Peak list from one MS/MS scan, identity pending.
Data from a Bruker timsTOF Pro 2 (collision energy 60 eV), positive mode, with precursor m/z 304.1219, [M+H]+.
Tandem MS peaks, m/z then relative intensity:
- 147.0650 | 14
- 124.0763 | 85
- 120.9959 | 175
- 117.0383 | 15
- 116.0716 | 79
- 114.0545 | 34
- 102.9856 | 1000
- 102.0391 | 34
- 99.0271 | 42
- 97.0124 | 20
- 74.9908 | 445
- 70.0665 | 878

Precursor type [M+H]+; M(neutral) = 304.1219 - 1.0073 = 303.1146 Da.
Mass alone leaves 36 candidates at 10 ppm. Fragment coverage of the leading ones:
C13H21NO5S +1.9 ppm, 100%
C11H18FN5O2S -6.3 ppm, 100%
C12H22N3O2PS -8.0 ppm, 100%
C11H20F3NO3S +10.0 ppm, 97%
Rather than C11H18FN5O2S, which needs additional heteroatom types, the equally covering C13H21NO5S is selected (+1.9 ppm, RDBE 4).
Reading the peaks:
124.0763 C7H10NO+, loss of C6H12O4S
120.9959 C3H5O3S+, loss of C10H17NO2
116.0716 C5H10NO2+, loss of C8H12O3S
102.9856 C3H3O2S+, loss of C10H19NO3
99.0271 C5H7S+, loss of C8H15NO5
74.9908 C2H3OS+, loss of C11H19NO4
70.0665 C4H8N+, loss of C9H14O5S; pyrrolinium (proline/pyrrolidine immonium)
Q: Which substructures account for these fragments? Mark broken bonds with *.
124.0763 *CCC(=O)N1CCCC1*
120.9959 *C(=O)CCS(*)(=O)=O
116.0716 *N1CCCC1C(=O)O
70.0665 *C1CCCN1*
So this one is (2R)-1-[3-(cyclopentanesulfonyl)propanoyl]pyrrolidine-2-carboxylic acid, C13H21NO5S, with SMILES O=C(O)C1CCCN1C(=O)CCS(=O)(=O)C1CCCC1.
